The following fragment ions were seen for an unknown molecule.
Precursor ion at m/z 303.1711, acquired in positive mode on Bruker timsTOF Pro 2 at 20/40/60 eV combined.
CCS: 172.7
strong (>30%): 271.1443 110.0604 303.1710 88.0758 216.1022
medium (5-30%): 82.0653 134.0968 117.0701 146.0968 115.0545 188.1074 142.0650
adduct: [M+H]+
formula: C17H22N2O3
smiles: COCCN1CC(C(=O)N2CCc3ccccc3C2)CC1=O
name: 1-(2-methoxyethyl)-4-(1,2,3,4-tetrahydroisoquinoline-2-carbonyl)pyrrolidin-2-one
